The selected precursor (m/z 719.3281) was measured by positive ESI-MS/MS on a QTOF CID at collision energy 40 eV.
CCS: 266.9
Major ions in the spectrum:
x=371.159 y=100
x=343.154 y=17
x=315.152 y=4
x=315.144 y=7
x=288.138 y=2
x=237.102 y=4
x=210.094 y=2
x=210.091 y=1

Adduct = [2M+Na]+
Formula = C19H20N6O
Smiles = O=C(NC1(c2nnn(Cc3ccncc3)n2)CCCC1)c1ccccc1
